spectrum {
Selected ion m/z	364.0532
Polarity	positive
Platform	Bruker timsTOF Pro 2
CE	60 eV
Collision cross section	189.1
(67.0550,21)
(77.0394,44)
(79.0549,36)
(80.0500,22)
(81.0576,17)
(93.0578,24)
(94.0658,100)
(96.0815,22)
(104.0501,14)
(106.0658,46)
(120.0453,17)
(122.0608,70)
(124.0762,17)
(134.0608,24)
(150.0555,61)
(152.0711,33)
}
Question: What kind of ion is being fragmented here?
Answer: [M+H]+
Question: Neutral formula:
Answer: C16H14ClN3O3S
Question: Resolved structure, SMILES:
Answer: O=C(Nc1nc2ccc(Cl)cc2s1)c1coc(C2CCOCC2)n1
